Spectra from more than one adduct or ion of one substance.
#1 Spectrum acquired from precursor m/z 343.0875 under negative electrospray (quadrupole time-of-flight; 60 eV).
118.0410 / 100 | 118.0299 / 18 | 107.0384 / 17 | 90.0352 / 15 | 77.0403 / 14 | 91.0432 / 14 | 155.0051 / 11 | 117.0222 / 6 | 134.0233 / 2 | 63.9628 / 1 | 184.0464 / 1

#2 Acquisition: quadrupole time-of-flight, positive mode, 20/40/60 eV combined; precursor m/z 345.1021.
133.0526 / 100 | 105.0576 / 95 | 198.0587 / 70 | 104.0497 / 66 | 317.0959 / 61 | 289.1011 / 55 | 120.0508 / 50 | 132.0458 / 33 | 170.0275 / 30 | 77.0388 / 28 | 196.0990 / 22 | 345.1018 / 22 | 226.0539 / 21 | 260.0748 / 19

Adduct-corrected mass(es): 344.0948 from 343.0875 as [M-H]-; 344.0948 from 345.1021 as [M+H]+.
Q: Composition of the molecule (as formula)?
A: C16H16N4O3S
Q: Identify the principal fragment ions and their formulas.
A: from the [M-H]- precursor, 118.0410 C6H4N3-, 118.0299 C7H4NO-, 91.0432 C6H5N-, 90.0352 C6H4N-, 77.0403 C6H5-
Q: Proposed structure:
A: c1cc(S(=O)(=O)CC)ccc1NC(=O)Cn1nnc2ccccc21
Q: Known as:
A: 2-(1H-1,2,3-benzotriazol-1-yl)-N-[4-(ethanesulfonyl)phenyl]acetamide
